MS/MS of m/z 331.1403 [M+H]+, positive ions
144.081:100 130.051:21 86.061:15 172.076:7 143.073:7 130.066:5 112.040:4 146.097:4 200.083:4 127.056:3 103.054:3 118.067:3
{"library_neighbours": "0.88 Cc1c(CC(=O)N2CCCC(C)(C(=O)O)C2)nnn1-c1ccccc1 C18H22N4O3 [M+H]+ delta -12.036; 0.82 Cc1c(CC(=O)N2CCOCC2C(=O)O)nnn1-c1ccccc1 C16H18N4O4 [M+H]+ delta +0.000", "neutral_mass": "330.1328", "formula": "C16H18N4O4", "precursor_ion": "C16H19N4O4+", "name": "4-[2-(5-methyl-1-phenyl-1H-1,2,3-triazol-4-yl)acetyl]morpholine-2-carboxylic acid", "smiles": "Cc1c(CC(=O)N2CCOC(C(=O)O)C2)nnn1-c1ccccc1", "instrument": "Bruker timsTOF Pro 2", "collision_energy": "40 eV", "ccs": "174.0"}
